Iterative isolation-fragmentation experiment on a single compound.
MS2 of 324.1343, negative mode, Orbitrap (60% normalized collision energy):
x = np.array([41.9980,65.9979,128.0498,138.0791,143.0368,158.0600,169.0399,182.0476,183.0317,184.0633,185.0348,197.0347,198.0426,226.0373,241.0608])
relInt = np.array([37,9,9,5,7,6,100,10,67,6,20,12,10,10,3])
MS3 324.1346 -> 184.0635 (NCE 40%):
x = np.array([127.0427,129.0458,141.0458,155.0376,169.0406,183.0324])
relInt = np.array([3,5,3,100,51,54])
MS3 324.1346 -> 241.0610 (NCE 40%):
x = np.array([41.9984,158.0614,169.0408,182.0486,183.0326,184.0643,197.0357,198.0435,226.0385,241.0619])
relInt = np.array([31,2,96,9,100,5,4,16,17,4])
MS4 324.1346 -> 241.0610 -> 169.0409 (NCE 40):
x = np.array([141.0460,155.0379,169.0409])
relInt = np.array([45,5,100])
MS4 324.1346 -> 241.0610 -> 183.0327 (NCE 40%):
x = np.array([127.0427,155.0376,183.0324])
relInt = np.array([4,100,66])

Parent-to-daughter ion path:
C18H18N3O3- -(C7H10NO2)-> C11H8N2O-
{"adduct": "[M-H]-", "formula": "C18H19N3O3", "smiles": "c1(C(C)(C)C)cc(NC(=O)c2ccnc3ccc(OC)cc23)on1"}
